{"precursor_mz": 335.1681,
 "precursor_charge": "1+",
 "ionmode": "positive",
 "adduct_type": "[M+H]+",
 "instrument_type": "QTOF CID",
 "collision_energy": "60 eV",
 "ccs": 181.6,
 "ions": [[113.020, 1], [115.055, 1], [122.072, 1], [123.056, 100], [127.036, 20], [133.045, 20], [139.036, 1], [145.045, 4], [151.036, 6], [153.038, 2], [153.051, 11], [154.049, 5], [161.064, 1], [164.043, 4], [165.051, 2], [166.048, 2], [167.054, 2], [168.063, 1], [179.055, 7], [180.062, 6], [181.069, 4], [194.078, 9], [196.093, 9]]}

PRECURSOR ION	C17H21F2N4O+
FRAGMENTS	196.093 C11H12F2N+, 153.051 C9H7F2+, 133.045 C9H6F+, 127.036 C7H5F2+, 123.056 C6H7N2O+
FORMULA	C17H20F2N4O
GROUPS	amide; tertiary amine; benzene ring; pyrrolidine; pyrazole; aryl fluoride
SMILES	Cc1cc(C(=O)NC2CCN(C)C2c2ccc(F)c(F)c2)nn1C
